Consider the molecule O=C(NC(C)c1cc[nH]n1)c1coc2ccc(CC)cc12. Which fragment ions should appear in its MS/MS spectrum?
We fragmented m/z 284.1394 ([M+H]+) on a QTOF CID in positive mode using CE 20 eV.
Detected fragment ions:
95.061 100
173.060 32
190.086 13
CCS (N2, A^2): 168.4
